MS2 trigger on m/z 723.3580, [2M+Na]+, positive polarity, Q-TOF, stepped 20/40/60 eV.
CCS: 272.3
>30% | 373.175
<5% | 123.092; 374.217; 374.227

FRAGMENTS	373.175 C19H22N6NaO+; 123.092 C7H11N2+
FORMULA	C19H22N6O
GROUPS	amide; nitrile; pyridine; pyrrolidine
SMILES	CC(C)c1n[nH]c(C2CN(C(=O)c3cnccc3C#N)CC2C2CC2)n1
